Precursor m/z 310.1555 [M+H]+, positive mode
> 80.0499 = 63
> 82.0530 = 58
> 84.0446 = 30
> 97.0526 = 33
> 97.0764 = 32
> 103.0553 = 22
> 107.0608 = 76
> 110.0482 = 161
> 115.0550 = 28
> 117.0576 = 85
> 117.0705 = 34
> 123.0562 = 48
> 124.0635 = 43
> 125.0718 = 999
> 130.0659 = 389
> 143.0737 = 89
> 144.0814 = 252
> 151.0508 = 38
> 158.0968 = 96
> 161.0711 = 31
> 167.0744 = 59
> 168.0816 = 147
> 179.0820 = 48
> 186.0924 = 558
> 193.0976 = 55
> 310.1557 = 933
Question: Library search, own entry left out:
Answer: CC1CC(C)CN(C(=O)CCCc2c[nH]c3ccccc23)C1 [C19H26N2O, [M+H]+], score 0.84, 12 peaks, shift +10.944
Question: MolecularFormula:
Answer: C18H19N3O2
Question: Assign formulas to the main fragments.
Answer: 186.0924 C12H12NO+; 144.0814 C10H10N+; 130.0659 C9H8N+; 125.0718 C6H9N2O+; 110.0482 C5H6N2O+
Question: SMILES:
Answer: c12ccccc1c(CCCC(=O)Nc1ccc(=O)n(C)c1)c[nH]2
Question: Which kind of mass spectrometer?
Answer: Bruker timsTOF Pro 2
Question: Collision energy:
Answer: stepped 20/40/60 eV
Question: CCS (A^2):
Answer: 170.2
